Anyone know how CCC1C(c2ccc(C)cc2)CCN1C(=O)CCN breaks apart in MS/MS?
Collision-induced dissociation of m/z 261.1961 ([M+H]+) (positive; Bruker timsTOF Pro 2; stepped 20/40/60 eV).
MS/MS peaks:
mz	Height	Annotation
77.0389	6	C6H5+
79.0547	7	C6H7+
81.0702	5	C6H9+
84.0447	5	C4H6NO+
91.0547	22	C7H7+
103.0546	5	C8H7+
105.0703	56	C8H9+
115.0547	9	C9H7+
116.0623	12	C9H8+
119.0859	10	C9H11+
128.0623	4	C10H8+
129.0705	9	C10H9+
130.0770	5	C10H10+
131.0861	73	C10H11+
145.1014	11	C11H13+
173.1332	24	C13H17+
190.1597	46	C13H20N+
232.1701	13	C15H22NO+
244.1702	100	C16H22NO+
261.1967	98	C16H25N2O+
Collision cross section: 167.8
